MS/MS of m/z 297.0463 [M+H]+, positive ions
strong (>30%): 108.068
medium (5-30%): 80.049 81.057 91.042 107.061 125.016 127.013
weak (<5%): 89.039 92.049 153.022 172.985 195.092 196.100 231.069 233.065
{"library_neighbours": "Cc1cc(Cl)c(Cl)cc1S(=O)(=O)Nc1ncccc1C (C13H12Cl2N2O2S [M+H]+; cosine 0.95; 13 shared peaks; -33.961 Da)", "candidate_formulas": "C5H15Cl2FN6OS (+0.4 ppm), C13H13ClN2O2S (+1.3 ppm), C14H11F2O3P (-8.0 ppm); 72 CHNOPSFCl formulas within 10 ppm", "formula": "C13H13ClN2O2S", "smiles": "Cc1cc(S(=O)(=O)Nc2ncccc2C)ccc1Cl", "instrument": "Bruker timsTOF Pro 2", "collision_energy": "40 eV", "ccs": "164.6"}
